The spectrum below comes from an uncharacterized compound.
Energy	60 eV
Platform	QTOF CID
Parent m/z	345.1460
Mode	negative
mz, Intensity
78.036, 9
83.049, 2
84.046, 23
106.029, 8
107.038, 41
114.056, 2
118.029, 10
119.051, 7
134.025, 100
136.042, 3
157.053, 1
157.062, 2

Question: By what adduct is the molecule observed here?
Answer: [M-H]-
Question: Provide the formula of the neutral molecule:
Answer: C18H22N2O5
Question: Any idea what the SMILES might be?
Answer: c12ccc(NC(=O)C3CCN(C(=O)C4CCCO4)CC3)cc1OCO2
